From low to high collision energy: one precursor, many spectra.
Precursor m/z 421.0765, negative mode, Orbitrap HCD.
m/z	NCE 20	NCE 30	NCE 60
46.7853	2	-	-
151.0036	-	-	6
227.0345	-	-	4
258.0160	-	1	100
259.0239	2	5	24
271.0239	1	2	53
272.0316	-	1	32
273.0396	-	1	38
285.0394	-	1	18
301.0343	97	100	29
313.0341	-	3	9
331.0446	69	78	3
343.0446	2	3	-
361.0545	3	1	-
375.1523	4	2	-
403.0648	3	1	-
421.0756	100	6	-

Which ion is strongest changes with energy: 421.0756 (C19H17O11-) at the low end, 258.0160 (C13H6O6-) at the high end.
Question: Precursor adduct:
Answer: [M-H]-
Question: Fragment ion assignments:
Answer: 331.0446 C16H11O8-, 301.0343 C15H9O7-, 285.0394 C15H9O6-, 273.0396 C14H9O6-, 272.0316 C14H8O6-, 271.0239 C14H7O6-, 259.0239 C13H7O6-, 258.0160 C13H6O6-
Question: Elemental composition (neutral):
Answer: C19H18O11
Question: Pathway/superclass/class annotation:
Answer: Shikimates and Phenylpropanoids; Xanthones
Question: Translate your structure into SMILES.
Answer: O=c1c2cc(O)c(O)cc2oc2c(C3OC(CO)C(O)C(O)C3O)c(O)cc(O)c12
Question: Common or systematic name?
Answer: Isomangiferin
Question: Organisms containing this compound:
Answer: Iris domestica, Mangifera indica, Hypericum sikokumontanum, Hypericum maculatum and 50 more
